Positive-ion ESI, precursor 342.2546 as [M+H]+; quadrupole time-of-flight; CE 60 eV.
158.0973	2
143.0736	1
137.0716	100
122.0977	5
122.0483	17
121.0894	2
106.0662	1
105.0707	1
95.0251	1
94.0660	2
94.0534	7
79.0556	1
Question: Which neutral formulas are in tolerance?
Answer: C21H31N3O (+1.8 ppm), C11H29F2N9O (+3.0 ppm), C19H36NO2P (-3.1 ppm), C11H32FN9S (-3.6 ppm), C14H28FN9 (+6.3 ppm); 12 CHNOPSFCl formulas within 10 ppm
Question: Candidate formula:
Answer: C21H31N3O
Question: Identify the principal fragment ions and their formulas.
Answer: 137.0716 C7H9N2O+; 122.0977 C8H12N+
Question: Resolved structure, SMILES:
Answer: CCc1cccc(CC)c1NC(=O)c1cc(C(C)C)n(C(C)(C)C)n1
Question: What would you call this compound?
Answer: 1-tert-butyl-N-(2,6-diethylphenyl)-5-(propan-2-yl)-1H-pyrazole-3-carboxamide
